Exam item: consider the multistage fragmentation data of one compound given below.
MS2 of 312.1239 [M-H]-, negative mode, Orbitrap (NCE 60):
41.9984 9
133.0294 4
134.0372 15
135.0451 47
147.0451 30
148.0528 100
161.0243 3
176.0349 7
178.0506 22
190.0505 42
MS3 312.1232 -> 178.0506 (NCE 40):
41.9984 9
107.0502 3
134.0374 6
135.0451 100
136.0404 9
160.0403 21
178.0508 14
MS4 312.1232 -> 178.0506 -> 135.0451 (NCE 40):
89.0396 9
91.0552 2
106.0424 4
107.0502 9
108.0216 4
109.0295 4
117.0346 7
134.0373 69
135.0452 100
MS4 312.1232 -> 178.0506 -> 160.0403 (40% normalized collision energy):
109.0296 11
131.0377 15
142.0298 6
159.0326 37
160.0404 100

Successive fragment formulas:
C18H18NO4- -(C9H10O)-> C9H8NO3- -(CHNO)-> C8H7O2-
C18H18NO4- -(C9H10O)-> C9H8NO3- -(H2O)-> C9H6NO2-
{"formula": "C18H19NO4", "smiles": "COc1cc(C=CC(=O)NCCc2ccc(O)cc2)ccc1O", "name": "N-trans-Feruloyltyramine", "reported_from": "Piper nigrum, Tinospora crispa, among others"}
